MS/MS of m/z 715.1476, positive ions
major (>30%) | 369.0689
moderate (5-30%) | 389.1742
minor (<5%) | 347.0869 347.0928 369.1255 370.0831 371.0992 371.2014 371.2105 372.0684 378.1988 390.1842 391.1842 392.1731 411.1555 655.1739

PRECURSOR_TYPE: [2M+Na]+. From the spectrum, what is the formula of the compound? C17H15FN2O3S. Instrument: Bruker timsTOF Pro 2. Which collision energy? 20 eV. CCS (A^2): 208.7.
